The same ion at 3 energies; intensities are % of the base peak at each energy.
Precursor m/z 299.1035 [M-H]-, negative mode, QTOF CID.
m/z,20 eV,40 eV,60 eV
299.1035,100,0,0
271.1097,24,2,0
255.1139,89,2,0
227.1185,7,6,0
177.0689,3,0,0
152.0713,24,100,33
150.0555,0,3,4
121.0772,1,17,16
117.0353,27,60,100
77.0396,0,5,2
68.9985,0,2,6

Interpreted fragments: 271.1097 C15H15N2O3-, 255.1139 C15H15N2O2-, 121.0772 C7H9N2-
State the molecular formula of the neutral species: C16H16N2O4
Report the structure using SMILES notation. C1CCN(C(=O)c2coc(-c3ccccc3)n2)C(C(=O)O)C1
